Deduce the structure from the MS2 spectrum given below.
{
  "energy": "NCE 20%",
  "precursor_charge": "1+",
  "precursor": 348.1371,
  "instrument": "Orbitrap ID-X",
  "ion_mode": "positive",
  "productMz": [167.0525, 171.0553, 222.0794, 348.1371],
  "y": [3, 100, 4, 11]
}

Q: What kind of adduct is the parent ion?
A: [M+H]+
Q: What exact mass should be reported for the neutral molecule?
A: 347.1304
Q: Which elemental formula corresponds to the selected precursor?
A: C17H22N3O3S+
Q: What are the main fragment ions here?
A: 222.0794 C14H10N2O+; 171.0553 C10H7N2O+
Q: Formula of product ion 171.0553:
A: C10H7N2O+
Q: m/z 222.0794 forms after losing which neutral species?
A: C3H12NO2S
Q: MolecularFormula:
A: C17H21N3O3S
Q: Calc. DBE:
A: 9
Q: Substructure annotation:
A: amide, sulfone, benzene ring, pyrazole
Q: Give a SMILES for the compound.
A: CS(=O)(=O)C1CCCN(C(=O)c2cnn(-c3ccccc3)c2)CC1
